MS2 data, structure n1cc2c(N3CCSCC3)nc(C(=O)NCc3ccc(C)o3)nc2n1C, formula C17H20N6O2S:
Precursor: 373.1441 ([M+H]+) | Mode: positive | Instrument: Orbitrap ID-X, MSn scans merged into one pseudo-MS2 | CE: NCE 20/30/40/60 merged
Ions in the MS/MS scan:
41.0386[8] C3H5+; 43.0178[39] C2H3O+; 65.0384[6] C5H5+; 67.0540[8] C5H7+; 87.0262[9] C4H7S+; 95.0489[100] C6H7O+; 147.0664[6]; 174.0775[5] C8H8N5+; 178.0723[4] C7H8N5O+; 179.0386[4]; 206.0495[8] C8H8N5S+; 224.0602[5]; 234.0809[6] C10H12N5S+; 252.0914[59]; 279.1023[66] C11H15N6OS+; 373.1439[8] C17H21N6O2S+
